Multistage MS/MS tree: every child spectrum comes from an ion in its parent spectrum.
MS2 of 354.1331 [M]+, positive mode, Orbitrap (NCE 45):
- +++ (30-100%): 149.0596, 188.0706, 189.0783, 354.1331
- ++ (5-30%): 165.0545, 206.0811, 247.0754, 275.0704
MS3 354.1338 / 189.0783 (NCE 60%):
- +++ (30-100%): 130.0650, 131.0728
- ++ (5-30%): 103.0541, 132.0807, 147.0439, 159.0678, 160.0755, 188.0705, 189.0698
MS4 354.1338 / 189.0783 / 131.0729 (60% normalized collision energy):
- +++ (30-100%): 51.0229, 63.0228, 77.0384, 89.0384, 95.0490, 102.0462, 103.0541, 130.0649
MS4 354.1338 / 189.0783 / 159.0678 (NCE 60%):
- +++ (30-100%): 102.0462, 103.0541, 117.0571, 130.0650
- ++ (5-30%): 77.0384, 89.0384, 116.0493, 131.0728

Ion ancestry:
C20H20NO5+, minus C9H9O3 gives C11H11NO2+, minus C2H2O2 gives C9H9N+
C20H20NO5+, minus C9H9O3 gives C11H11NO2+, minus CH2O gives C10H9NO+
Which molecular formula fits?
C20H20NO5+
To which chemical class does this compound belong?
Alkaloids and derivatives > Protoberberine alkaloids and derivatives
State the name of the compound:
Hydroprotopine
Please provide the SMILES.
C[N+]12CCc3cc4c(cc3C1(O)Cc1ccc3c(c1C2)OCO3)OCO4
